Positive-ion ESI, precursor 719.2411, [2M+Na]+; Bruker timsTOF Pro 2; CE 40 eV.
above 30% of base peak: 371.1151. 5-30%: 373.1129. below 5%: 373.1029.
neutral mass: 348.1256
formula: C16H20N4O3S
fragments: 371.1151 C16H20N4NaO3S+
